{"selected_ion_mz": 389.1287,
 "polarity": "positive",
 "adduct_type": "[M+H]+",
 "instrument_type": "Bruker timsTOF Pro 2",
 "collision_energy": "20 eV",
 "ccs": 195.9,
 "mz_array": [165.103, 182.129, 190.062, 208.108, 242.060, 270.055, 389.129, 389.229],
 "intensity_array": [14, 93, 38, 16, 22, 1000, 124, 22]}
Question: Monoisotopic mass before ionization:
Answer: 388.1205
Question: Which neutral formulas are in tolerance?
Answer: C18H20N4O4S (+2.3 ppm), C15H24ClF3N2O2S (+3.9 ppm), C14H26ClFN2O5S (-5.3 ppm); 152 CHNOPSFCl formulas within 10 ppm
Question: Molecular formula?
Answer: C18H20N4O4S
Question: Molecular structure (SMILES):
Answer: CS(=O)(=O)N1CCc2c(ncn(CC(=O)N3CCc4ccccc43)c2=O)C1
